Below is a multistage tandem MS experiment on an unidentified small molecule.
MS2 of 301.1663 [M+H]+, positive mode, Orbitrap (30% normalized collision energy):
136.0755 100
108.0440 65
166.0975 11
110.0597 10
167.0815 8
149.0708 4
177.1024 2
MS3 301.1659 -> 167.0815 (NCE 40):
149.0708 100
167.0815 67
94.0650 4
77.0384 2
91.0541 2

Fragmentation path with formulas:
C16H21N4O2+ -(C8H10N2)-> C8H11N2O2+
Question: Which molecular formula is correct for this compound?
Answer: C16H20N4O2
Question: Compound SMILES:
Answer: CCOc1ncccc1CNC(=O)c1n[nH]c2c1CCCC2
Question: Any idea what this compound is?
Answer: N-[(2-ETHOXYPYRIDIN-3-YL)METHYL]-4,5,6,7-TETRAHYDRO-1H-INDAZOLE-3-CARBOXAMIDE
